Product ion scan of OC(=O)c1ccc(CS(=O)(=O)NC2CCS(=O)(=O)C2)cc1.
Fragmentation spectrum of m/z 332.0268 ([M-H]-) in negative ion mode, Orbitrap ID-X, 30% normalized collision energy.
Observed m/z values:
63.9619 ... 0.24 | 78.9854 ... 1.00 | 170.0277 ... 0.43 | 196.9819 ... 0.12 | 197.9896 ... 0.12 | 214.0178 ... 0.69 | 252.0335 ... 0.54 | 332.0272 ... 0.13
